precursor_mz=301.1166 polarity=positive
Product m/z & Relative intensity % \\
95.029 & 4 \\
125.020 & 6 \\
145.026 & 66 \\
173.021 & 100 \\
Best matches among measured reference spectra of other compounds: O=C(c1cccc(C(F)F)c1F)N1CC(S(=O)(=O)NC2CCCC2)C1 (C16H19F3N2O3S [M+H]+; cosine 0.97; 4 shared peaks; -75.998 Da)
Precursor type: [M+H]+
What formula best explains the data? C14H15F3N2O2
Fragment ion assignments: 173.021 C8H4F3O+, 145.026 C7H4F3+, 125.020 C7H3F2+
Q: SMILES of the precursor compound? CC1C(=O)NCCCN1C(=O)c1cccc(C(F)F)c1F
Instrument: Bruker timsTOF Pro 2
CE: 60 eV
CCS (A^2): 163.2
